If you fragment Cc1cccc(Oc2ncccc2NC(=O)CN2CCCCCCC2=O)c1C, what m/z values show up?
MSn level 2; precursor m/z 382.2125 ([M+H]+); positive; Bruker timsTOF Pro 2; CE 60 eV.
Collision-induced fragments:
70.065 | 8 (C4H8N+); 77.038 | 3 (C6H5+); 79.054 | 7 (C6H7+); 81.045 | 10 (C4H5N2+); 81.070 | 9 (C6H9+); 83.085 | 7 (C6H11+); 84.081 | 6 (C5H10N+); 93.045 | 4 (C5H5N2+); 94.065 | 3 (C6H8N+); 95.086 | 8 (C7H11+); 96.081 | 25 (C6H10N+); 99.080 | 3 (C6H11O+); 105.070 | 7 (C8H9+); 109.040 | 4 (C5H5N2O+); 110.047 | 5 (C5H6N2O+); 112.112 | 100 (C7H14N+); 140.107 | 33 (C8H14NO+); 168.102 | 3 (C9H14NO2+); 200.095 | 3 (C12H12N2O+); 215.118 | 19 (C13H15N2O+)
Collision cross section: 195.4
